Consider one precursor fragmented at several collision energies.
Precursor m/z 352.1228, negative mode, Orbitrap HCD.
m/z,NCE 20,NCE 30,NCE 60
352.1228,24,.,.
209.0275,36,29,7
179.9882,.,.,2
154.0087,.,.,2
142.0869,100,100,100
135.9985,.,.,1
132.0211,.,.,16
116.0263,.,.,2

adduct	[M-H]-
fragments	209.0275 C10H9O3S-, 142.0869 C7H12NO2-
formula	C17H23NO5S
smiles	c1(S(=O)(=O)CC)ccc(CC(=O)NC2(C(=O)O)CCCCC2)cc1
